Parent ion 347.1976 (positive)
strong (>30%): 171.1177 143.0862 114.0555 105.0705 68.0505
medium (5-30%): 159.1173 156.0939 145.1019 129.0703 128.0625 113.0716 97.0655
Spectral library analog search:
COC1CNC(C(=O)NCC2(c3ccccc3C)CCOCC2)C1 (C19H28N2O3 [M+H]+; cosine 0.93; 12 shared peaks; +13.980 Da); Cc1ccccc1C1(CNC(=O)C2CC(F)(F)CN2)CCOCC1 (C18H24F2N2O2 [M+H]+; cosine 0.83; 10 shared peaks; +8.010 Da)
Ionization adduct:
[M+H]+
What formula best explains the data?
C19H26N2O4
Assign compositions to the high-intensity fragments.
171.1177 C13H15+; 143.0862 C11H11+; 114.0555 C5H8NO2+; 105.0705 C8H9+; 68.0505 C4H6N+
Identify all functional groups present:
carboxylic acid, amide, secondary amine, benzene ring, pyrrolidine
Report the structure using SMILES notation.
Cc1ccccc1C1(CNC(=O)C2CCC(C(=O)O)N2)CCOCC1
Instrument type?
Bruker timsTOF Pro 2
Collision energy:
40 eV
Collision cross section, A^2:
183.2
